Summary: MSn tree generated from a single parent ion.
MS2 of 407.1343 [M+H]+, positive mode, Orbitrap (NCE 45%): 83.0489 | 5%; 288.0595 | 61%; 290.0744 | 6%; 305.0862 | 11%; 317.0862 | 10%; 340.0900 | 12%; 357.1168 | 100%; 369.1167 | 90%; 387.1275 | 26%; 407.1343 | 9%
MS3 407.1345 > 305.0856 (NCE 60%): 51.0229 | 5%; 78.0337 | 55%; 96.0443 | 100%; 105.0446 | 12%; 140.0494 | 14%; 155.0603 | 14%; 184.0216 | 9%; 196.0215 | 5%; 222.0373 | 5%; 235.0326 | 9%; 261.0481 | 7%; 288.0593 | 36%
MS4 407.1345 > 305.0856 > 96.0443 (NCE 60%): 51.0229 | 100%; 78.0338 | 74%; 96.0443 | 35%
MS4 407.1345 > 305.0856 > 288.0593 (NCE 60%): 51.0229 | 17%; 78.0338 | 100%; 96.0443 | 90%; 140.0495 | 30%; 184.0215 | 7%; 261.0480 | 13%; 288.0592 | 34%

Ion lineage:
C22H20FN4OS+ -(C5H7FO)-> C17H13N4S+ -(H3N)-> C17H10N3S+
{"formula": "C22H19FN4OS", "smiles": "OCC1(F)CCN(c2nc(-c3ccccn3)nc3scc(-c4ccccc4)c23)C1"}
